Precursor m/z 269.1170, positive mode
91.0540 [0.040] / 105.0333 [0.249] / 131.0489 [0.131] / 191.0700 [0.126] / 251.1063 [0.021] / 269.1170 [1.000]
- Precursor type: [M+H]+
- Chemical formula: C17H16O3
- Which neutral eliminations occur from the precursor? C6H6 (benzene) to 191.0700
- Which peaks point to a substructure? 105.0333 = benzoyl; 91.0540 = benzyl/tropylium
- What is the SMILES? COc1ccc(C=CC(=O)c2ccccc2)cc1OC
- Compound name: 3,4-Dimethoxychalcone
- Instrument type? Orbitrap ID-X
- Energy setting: NCE 20%
